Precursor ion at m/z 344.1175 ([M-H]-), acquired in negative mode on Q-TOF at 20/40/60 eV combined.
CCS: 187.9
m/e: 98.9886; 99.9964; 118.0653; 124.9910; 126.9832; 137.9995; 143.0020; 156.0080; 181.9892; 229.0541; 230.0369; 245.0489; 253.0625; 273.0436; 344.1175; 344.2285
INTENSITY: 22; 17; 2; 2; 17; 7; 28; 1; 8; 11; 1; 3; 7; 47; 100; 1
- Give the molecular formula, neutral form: C18H20ClN3O2
- Proposed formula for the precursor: C18H19ClN3O2-
- What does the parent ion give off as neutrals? C4H9N (pyrrolidine) to 273.0436
- Calc. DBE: 10
- What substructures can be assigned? amide, benzene ring, pyrrolidine, aryl chloride
- Structure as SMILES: O=C(NC(Cc1ccccc1)C(=O)N1CCCC1)c1cc(Cl)c[nH]1
